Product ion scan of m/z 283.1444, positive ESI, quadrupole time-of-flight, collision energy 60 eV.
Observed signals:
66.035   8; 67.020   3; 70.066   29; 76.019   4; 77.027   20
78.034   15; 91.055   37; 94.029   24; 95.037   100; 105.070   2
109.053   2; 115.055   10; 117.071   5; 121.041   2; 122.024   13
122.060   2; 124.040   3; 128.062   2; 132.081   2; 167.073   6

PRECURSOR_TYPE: [M+H]+
Exact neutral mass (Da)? 282.1368
Formulas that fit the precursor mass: C17H18N2O2 (+1.0 ppm), C12H21F3N2S (-2.2 ppm), C12H19ClN6 (+4.1 ppm), C7H19FN8OS (-5.4 ppm); 24 CHNOPSFCl formulas within 10 ppm
Proposed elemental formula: C17H18N2O2
Q: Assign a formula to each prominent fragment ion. 95.037 C5H5NO+, 91.055 C7H7+, 70.066 C4H8N+
SMILES: O=C(c1cc[nH]c(=O)c1)N1CCCC1Cc1ccccc1
